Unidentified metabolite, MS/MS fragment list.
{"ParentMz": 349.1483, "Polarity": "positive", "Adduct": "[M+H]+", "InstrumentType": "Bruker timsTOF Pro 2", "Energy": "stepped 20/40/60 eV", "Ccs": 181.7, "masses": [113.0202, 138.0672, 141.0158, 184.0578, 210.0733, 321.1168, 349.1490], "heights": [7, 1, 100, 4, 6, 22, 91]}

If [M+H]+ is correct, the neutral compound is 349.1483 - 1.0073 = 348.1410 Da.
Elemental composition C17H18F2N4O2 (+3.6 ppm, RDBE 10), picked from 70 formulas within 10 ppm.
Top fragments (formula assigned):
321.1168 C15H15F2N4O2+, loss of ethylene (C2H4)
210.0733 C11H10F2NO+, loss of C6H9N3O
184.0578 C9H8F2NO+, loss of C8H11N3O
141.0158 C7H3F2O+, loss of C10H16N4O
113.0202 C6H3F2+, loss of C11H16N4O2
Matched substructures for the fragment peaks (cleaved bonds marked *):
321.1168 *Oc1cc(N2CCN(C(=O)c3c(F)cccc3F)CC2)ncn1
210.0733 *CCN(CC*)C(=O)c1c(F)cccc1F
141.0158 *C(=O)c1c(F)cccc1F
113.0202 *c1c(F)cccc1F
With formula C17H18F2N4O2, the structure that explains the spectrum is CCOc1cc(N2CCN(C(=O)c3c(F)cccc3F)CC2)ncn1.
